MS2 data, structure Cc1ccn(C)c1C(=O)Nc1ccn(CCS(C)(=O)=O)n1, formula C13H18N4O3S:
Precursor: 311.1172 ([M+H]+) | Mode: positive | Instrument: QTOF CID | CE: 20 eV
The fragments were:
• 81.057 | 60.6
• 96.082 | 50.7
• 97.016 | 9.2
• 122.061 | 18.4
• 293.109 | 68.3
• 311.116 | 100.0
CCS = 166.8
